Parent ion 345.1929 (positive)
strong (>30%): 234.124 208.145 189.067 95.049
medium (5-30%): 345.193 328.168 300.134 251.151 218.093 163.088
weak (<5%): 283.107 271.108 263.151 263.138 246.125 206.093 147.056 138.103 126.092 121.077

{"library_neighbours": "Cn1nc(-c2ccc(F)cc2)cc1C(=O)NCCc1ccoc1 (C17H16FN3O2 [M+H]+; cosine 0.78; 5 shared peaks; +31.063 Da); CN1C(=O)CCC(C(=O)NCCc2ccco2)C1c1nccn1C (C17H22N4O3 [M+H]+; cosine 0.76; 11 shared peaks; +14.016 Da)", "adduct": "[M+H]+", "candidate_formulas": "C11H30ClN6O2P (0.0 ppm), C18H24N4O3 (+2.3 ppm), C14H29FO8 (+2.8 ppm); 41 CHNOPSFCl formulas within 10 ppm", "formula": "C18H24N4O3", "fragments": "328.168 C18H22N3O3+; 300.134 C16H18N3O3+; 234.124 C12H16N3O2+; 218.093 C11H12N3O2+; 208.145 C11H18N3O+; 189.067 C10H9N2O2+; 163.088 C9H11N2O+; 95.049 C6H7O+", "smiles": "CCN1C(=O)CCC(C(=O)NCc2occc2C)C1c1ccnn1C", "instrument": "Bruker timsTOF Pro 2", "collision_energy": "20 eV", "ccs": "182.9"}
